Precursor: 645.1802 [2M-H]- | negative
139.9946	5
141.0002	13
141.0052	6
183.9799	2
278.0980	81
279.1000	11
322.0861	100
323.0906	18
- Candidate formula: C14H17N3O4S
- For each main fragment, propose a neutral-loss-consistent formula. 141.0002 C6H5O2S-
- What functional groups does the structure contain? carboxylic acid; sulfonamide; benzene ring; pyrazole
- Give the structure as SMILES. CCn1nc(C)c(NS(=O)(=O)c2ccc(C(=O)O)cc2)c1C
- Instrument: Bruker timsTOF Pro 2
- CE: 40 eV
- CCS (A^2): 241.0
